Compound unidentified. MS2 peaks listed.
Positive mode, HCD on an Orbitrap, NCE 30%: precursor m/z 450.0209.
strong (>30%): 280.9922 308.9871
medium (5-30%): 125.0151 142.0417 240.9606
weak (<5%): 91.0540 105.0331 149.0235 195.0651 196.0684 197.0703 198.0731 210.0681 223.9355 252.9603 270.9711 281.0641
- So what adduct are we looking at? [M+H]+
- Provide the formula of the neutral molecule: C19H17BrClN3O3
- Resolved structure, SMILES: O=C(CCCn1c(=O)[nH]c2ccc(Br)cc2c1=O)NCc1cccc(Cl)c1
